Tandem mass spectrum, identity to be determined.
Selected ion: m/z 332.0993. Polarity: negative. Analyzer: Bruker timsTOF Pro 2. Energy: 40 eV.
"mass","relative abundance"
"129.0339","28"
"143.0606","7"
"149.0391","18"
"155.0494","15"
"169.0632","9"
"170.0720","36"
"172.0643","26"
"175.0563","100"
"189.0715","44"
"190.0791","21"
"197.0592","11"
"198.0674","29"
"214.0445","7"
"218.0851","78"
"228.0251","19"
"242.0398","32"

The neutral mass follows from [M-H]- as 332.0993 + 1.0073 = 333.1066 Da.
At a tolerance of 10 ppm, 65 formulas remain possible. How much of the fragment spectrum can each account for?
C7H18ClF2N9S +1.0 ppm, 95%
C15H16FN5OS +1.9 ppm, 100%
C8H24N5O3PS2 +2.3 ppm, 95%
C10H11F4N9 -2.3 ppm, 98%
Coverage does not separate C15H16FN5OS from C10H11F4N9; the formula is C15H16FN5OS (+1.9 ppm, RDBE 10).
Working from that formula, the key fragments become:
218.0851 C10H9FN5-, loss of C5H6OS
170.0720 C10H8N3-, loss of C5H7FN2OS
Substructure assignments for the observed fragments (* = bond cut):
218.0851 *Nc1cc(-n2nnnc2C2CC2)ccc1F
Match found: C15H16FN5OS / C=CCSCC(=O)Nc1cc(-n2nnnc2C2CC2)ccc1F
